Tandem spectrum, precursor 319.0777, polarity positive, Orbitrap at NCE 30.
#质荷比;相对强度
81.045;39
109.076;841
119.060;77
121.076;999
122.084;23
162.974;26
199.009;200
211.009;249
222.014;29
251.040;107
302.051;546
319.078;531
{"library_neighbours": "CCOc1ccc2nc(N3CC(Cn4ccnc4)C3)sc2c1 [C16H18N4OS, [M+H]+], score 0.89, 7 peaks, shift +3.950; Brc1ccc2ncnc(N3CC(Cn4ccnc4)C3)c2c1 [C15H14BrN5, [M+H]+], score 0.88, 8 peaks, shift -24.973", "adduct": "[M+H]+", "neutral_mass": "318.0706", "candidate_formulas": "C15H15ClN4S (-0.5 ppm), C7H19ClN6O2S2 (+1.5 ppm), C12H15F5O2S (-2.7 ppm), C18H13F3S (+4.5 ppm); 40 CHNOPSFCl formulas within 5 ppm", "formula": "C15H15ClN4S", "smiles": "Cc1ccc(Cl)c2sc(N3CC(Cn4ccnc4)C3)nc12", "name": "7-chloro-2-{3-[(1H-imidazol-1-yl)methyl]azetidin-1-yl}-4-methyl-1,3-benzothiazole"}
